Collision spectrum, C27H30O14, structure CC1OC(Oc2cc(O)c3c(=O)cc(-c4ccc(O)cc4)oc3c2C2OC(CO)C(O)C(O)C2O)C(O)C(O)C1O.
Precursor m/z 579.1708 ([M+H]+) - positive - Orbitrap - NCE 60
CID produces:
69.0331	29
281.0809	32
283.0601	100
309.0757	98
313.0705	88
335.0911	42
337.0704	25
363.0859	38
